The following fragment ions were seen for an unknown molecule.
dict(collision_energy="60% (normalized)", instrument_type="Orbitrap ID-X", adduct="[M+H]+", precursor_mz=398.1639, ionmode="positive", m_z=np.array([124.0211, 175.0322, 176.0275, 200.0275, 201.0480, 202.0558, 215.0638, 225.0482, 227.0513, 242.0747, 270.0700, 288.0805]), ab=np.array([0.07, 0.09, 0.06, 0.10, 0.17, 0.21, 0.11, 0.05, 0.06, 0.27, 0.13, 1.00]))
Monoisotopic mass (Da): 397.1572
Ion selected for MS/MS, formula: C20H24N5O2S+
Seeing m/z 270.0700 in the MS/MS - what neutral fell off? C6H12N2O
What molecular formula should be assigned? C20H23N5O2S
Identify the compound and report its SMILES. CC(=O)N1CCN(C(=O)c2cc(C(C)C)n(-c3nc4ccccc4s3)n2)CC1
